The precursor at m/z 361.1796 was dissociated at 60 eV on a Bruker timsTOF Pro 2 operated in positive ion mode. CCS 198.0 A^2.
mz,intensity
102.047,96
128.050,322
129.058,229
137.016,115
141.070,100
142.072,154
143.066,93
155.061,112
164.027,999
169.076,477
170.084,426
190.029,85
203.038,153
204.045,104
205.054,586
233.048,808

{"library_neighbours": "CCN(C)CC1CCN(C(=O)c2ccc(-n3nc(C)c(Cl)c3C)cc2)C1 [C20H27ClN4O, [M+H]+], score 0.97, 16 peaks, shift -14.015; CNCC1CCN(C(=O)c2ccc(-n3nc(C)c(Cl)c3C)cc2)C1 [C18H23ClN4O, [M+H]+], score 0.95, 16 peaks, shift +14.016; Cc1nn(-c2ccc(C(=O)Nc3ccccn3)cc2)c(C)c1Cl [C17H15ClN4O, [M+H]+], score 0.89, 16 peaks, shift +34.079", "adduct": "[M+H]+", "neutral_mass": "360.1717", "formula": "C19H25ClN4O", "fragments": "233.048 C12H10ClN2O+, 205.054 C11H10ClN2+, 170.084 C11H10N2+, 169.076 C11H9N2+, 128.050 C9H6N+", "groups": "amide; secondary amine; benzene ring; piperidine; pyrazole; aryl chloride", "smiles": "CNCC1CCCN(C(=O)c2ccc(-n3nc(C)c(Cl)c3C)cc2)C1"}
